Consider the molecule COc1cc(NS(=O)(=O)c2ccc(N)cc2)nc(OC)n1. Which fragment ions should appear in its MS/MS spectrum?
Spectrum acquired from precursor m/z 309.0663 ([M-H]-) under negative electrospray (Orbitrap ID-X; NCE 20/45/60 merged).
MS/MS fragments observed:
strong (>30%): 309.065 [C12H13N4O4S-]
medium (5-30%): 66.009 122.035 [C5H4N3O-] 65.014 154.062 [C6H8N3O2-]
weak (<5%): 195.023 229.072 139.038 [C5H5N3O2-] 65.998 131.061 174.067 215.057
